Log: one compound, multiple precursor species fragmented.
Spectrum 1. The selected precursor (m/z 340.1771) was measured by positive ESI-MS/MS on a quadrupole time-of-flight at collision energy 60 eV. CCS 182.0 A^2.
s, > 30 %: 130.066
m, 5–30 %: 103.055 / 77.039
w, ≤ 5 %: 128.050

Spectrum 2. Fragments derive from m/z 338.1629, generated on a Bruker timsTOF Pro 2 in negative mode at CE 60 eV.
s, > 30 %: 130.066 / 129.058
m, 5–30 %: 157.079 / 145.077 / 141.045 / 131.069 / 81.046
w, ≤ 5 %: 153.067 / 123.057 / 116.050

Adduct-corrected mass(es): 339.1698 from 340.1771 as [M+H]+, 339.1702 from 338.1629 as [M-H]-.
- Chemical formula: C18H21N5O2
- Fragmentation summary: from the [M-H]- precursor, 145.077 C9H9N2-; 141.045 C9H5N2-; 130.066 C9H8N-; 129.058 C9H7N-; 81.046 C4H5N2-
- Identify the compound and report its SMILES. N(C(C)=O)C1(c2nc(C)no2)CCN(Cc2cccc3cc[nH]c23)C1
